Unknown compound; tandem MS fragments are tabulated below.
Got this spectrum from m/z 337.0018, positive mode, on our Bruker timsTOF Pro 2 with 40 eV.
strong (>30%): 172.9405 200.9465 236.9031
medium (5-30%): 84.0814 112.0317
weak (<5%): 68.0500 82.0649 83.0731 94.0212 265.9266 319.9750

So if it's [M+H]+, the molecule itself is 337.0018 - 1.0073 = 335.9945 Da.
Elemental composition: C11H14BrFN2O2S, +0.5 ppm, RDBE 5.
Working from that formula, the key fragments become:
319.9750 C11H12BrFNO2S+, loss of ammonia (H3N)
265.9266 C10H5BrNOS+, loss of CH10FNO
236.9031 C6H3BrFO2S+, loss of C5H12N2
172.9405 C6H3BrF+, loss of C5H12N2O2S
94.0212 C6H3F+, loss of C5H12BrN2O2S
84.0814 C5H10N+, loss of C6H5BrFNO2S
82.0649 C5H8N+, loss of C6H7BrFNO2S
Substructures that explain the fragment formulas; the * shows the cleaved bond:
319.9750 *CC1CCCN1S(=O)(=O)c1cc(F)ccc1Br
236.9031 *S(=O)(=O)c1cc(F)ccc1Br
172.9405 *c1cc(F)ccc1Br
94.0212 *c1ccc(F)cc1*
These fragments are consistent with 1-[1-(2-bromo-5-fluorobenzenesulfonyl)pyrrolidin-2-yl]methanamine, C11H14BrFN2O2S (NCC1CCCN1S(=O)(=O)c1cc(F)ccc1Br).
